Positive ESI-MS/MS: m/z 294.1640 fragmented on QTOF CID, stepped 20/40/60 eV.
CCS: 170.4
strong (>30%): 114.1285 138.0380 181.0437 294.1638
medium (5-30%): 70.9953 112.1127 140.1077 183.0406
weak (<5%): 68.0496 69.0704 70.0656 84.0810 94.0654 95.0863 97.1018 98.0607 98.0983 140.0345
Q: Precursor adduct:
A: [M+H]+
Q: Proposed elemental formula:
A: C15H23N3OS
Q: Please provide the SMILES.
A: C1CCCCCN(C(=O)NCc2csc(C3CC3)n2)C1
Q: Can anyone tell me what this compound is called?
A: N-[(2-cyclopropyl-1,3-thiazol-4-yl)methyl]azocane-1-carboxamide
